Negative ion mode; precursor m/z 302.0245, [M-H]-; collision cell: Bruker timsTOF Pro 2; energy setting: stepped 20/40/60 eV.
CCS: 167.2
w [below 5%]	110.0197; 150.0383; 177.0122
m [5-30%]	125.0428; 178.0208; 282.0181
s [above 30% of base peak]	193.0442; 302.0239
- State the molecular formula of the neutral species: C11H11F2N3OS2
- Please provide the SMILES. CCc1sc(C(=O)Nc2nnc(C(F)F)s2)cc1C
